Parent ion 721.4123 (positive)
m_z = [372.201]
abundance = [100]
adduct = [2M+Na]+
formula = C17H27N5O3
instrument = Bruker timsTOF Pro 2
collision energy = 60 eV
ccs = 265.8
